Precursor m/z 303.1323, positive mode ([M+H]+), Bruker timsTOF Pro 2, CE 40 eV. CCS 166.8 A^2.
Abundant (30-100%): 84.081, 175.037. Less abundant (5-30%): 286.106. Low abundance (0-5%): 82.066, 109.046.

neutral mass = 302.1242
precursor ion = C14H18F3N2O2+
fragments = 286.106 C14H15F3NO2+; 175.037 C8H6F3O+; 84.081 C5H10N+
neutral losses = H3N (ammonia) to 286.106
diagnostic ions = 84.081 = tetrahydropyridinium (piperidine type)
formula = C14H17F3N2O2
rdbe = 6
groups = amide, primary amine, benzene ring, piperidine, trifluoromethyl
smiles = NC1CCCN(C(=O)Cc2ccc(OC(F)(F)F)cc2)C1
